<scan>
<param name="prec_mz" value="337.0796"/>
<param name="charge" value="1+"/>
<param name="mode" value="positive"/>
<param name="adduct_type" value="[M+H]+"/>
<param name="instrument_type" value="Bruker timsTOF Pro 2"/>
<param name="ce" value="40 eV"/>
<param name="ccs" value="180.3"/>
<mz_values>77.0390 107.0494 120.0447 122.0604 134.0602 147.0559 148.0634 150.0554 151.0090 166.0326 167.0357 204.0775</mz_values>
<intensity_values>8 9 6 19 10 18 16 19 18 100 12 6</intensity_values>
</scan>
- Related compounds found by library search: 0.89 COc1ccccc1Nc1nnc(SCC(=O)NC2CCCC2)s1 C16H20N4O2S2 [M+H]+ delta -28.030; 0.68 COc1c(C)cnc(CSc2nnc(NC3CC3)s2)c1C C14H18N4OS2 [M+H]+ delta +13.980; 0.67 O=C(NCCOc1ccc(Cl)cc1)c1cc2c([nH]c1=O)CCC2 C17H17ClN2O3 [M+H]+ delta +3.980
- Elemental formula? C14H16N4O2S2
- Assign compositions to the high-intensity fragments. 122.0604 C7H8NO+; 120.0447 C7H6NO+; 107.0494 C7H7O+; 77.0390 C6H5+
- Anyone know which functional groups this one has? amide, methoxy, aniline nitrogen, thioether, benzene ring
- Resolved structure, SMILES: COc1ccccc1Nc1nnc(SCC(=O)NC2CC2)s1
